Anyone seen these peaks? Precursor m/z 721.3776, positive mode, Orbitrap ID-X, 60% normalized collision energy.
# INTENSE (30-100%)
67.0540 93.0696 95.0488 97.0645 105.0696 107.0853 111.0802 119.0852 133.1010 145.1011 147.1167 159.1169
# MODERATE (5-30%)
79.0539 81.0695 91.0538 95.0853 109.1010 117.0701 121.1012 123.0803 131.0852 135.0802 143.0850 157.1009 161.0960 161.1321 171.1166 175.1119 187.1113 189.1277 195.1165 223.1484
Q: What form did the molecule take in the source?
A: [M+H]+
Q: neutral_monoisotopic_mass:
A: 720.3721
Q: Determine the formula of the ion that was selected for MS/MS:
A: C38H57O13+
Q: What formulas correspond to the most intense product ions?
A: 119.0852 C9H11+, 105.0696 C8H9+, 97.0645 C6H9O+, 95.0488 C6H7O+, 67.0540 C5H7+
Q: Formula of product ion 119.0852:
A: C9H11+
Q: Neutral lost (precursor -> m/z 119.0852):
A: C29H46O13
Q: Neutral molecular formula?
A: C38H56O13
Q: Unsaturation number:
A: 11
Q: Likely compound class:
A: Steroids and steroid derivatives / Steroidal glycosides
Q: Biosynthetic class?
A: Terpenoids / Triterpenoids
Q: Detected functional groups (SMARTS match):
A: ester, ketone, alcohol, glycoside, steroid-type tetracycle
Q: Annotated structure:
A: CC(=O)OC(C)(C)C=CC(=O)C(C)(O)C1C(O)CC2(C)C3CC=C4C(CC(OC5OC(CO)C(O)C(O)C5O)C(=O)C4(C)C)C3(C)C(=O)CC12C
Q: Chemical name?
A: Arvenin I
